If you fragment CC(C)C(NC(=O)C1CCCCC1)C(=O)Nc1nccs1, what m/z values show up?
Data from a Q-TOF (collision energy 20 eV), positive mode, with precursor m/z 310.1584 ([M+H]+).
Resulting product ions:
big peaks, > 30 %: 101.0173 [C3H5N2S+], 182.1544 [C11H20NO+], 210.1493 [C12H20NO2+] | mid-size peaks, 5–30 %: 72.0814 [C4H10N+] | small peaks, ≤ 5 %: 83.0862 [C6H11+], 111.0814 [C7H11O+], 292.1488 [C15H22N3OS+], 310.1585 [C15H24N3O2S+]
Collision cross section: 249.3
